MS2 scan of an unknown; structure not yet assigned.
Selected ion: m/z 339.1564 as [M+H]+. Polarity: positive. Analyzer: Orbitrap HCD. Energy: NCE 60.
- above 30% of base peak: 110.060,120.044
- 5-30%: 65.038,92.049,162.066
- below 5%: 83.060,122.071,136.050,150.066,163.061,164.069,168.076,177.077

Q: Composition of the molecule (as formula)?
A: C17H18N6O2
Q: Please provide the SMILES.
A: Cc1noc2ncnc(N3CCN(C(=O)Cc4ccccn4)CC3)c12
